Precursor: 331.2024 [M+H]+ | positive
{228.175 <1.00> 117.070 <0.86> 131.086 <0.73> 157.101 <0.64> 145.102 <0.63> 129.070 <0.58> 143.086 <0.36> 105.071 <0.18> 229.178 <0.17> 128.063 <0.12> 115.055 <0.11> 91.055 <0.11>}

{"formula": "C19H26N2O3", "rdbe": "8", "smiles": "O=C(O)CNC(=O)CN1CCCC2(CCCCc3ccccc32)C1", "instrument": "Bruker timsTOF Pro 2", "collision_energy": "40 eV", "ccs": "182.7"}
